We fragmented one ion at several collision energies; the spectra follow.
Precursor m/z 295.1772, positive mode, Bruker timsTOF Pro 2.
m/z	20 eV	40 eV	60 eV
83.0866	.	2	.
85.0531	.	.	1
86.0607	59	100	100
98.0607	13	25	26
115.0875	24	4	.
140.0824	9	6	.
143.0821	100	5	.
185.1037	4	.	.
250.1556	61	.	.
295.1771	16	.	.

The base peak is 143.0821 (C6H11N2O2+) when the collision energy is low and 86.0607 (C4H8NO+) when it is high.
- What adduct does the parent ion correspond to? [M+H]+
- Assign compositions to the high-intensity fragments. 250.1556 C13H20N3O2+, 143.0821 C6H11N2O2+, 115.0875 C5H11N2O+, 98.0607 C5H8NO+, 86.0607 C4H8NO+
- Best-fit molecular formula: C14H22N4O3
- SMILES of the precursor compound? NC(=O)C1COCCN1Cc1noc(C2CCCCC2)n1
